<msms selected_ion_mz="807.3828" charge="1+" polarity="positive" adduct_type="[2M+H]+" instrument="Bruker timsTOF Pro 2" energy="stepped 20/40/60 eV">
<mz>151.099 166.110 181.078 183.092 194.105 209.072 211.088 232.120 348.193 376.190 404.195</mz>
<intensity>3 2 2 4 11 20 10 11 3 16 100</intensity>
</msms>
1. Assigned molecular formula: C20H21N9O
2. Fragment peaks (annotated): 404.195 C20H22N9O+; 194.105 C8H12N5O+; 151.099 C7H11N4+
3. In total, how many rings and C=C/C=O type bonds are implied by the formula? 15
4. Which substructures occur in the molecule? amide; benzene ring; pyridine; piperidine
5. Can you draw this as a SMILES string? Cc1c(C(=O)N2CCC(c3nnc(N)[nH]3)CC2)nnn1-c1cccc2cccnc12
